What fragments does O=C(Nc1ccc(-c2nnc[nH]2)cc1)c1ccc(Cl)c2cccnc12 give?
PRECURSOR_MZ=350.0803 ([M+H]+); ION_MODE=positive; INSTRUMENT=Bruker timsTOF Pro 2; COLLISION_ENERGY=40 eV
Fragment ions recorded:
mass|relative abundance|ion
162.011|182|C9H5ClN+
162.067|45|
190.006|999|C10H5ClNO+
304.062|23|
332.070|62|C18H11ClN5+
Collision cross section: 185.1
